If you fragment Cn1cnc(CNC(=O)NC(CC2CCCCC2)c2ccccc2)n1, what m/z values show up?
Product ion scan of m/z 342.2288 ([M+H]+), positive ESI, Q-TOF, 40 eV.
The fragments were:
69.045 : 5; 83.086 : 4 C6H11+; 91.055 : 47 C7H7+; 96.056 : 100 C4H6N3+; 105.071 : 13 C8H9+; 113.083 : 57 C4H9N4+
